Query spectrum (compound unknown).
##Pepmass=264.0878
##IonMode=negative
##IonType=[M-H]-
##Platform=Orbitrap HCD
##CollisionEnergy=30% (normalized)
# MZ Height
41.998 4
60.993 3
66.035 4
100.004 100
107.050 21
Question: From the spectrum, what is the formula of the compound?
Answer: C13H15NO5
Question: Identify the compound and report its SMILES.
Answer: O=C(O)C1C(O)CCN1C(=O)OCc1ccccc1
